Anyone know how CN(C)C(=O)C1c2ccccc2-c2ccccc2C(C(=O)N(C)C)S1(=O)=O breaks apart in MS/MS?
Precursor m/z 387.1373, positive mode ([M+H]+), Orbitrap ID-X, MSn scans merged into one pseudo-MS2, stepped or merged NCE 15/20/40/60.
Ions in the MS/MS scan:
s, 30-100%: m/z 72.044 [C3H6NO+]
m, 5-30%: m/z 387.137 [C20H23N2O4S+] 342.079 [C18H16NO4S+] 278.117 [C18H16NO2+]
w, 0-5%: m/z 250.123 [C17H16NO+] 46.065 [C2H8N+]
